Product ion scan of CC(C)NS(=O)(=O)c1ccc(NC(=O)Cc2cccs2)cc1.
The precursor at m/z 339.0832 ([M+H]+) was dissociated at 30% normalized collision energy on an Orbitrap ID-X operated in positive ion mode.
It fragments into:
- s >30%: 97.010 [C5H5S+] 99.026 [C5H7S+] 108.044 216.048 [C12H10NOS+] 280.010 [C12H10NO3S2+]
- m 5-30%: 156.011 [C6H6NO2S+] 218.064 [C12H12NOS+] 297.037 [C12H13N2O3S2+]
